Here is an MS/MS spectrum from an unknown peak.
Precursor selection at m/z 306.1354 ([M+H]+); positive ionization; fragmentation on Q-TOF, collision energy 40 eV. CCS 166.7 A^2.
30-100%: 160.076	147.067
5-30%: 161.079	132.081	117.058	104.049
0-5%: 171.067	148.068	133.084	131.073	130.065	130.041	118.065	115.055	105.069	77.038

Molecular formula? C17H15N5O. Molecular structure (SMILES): O=C1CC(Nc2ccc3nccnc3n2)CN1c1ccccc1.
